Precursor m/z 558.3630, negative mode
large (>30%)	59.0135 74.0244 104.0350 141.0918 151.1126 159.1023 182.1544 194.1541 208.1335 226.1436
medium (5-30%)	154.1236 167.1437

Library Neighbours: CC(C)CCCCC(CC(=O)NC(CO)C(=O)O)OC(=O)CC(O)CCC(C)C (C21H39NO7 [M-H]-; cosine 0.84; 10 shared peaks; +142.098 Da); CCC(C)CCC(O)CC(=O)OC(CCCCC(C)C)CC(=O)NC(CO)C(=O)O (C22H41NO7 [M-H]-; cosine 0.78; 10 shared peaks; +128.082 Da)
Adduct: [M-H]-
Candidate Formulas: C32H51FN3O2P (0.0 ppm), C29H53NO9 (-3.1 ppm), C33H54ClN3S (-4.3 ppm), C22H53N7O7S (-4.4 ppm); 58 CHNOPSFCl formulas within 5 ppm
Formula: C29H53NO9
Rdbe: 4
Class: Organic acids and derivatives > Carboxylic acids and derivatives > Amino acids, peptides, and analogues
Groups: carboxylic acid; ester; amide; alcohol
Smiles: C(C(=O)NC(CO)C(=O)O)C(CCCCC(C)C)OC(=O)CC(CCC(C)C)OC(=O)CC(O)CCC(C)C
Instrument: Orbitrap ID-X
Collision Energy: NCE 60
